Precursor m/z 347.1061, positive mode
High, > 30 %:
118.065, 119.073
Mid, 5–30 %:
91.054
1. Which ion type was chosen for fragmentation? [M+H]+
2. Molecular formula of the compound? C17H18N2O4S
3. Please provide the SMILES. COc1cc(S(=O)(=O)N2CCc3ccccc32)ccc1NC(C)=O
4. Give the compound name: N-[4-(2,3-dihydro-1H-indole-1-sulfonyl)-2-methoxyphenyl]acetamide
5. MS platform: Bruker timsTOF Pro 2
6. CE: 60 eV
7. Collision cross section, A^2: 174.5
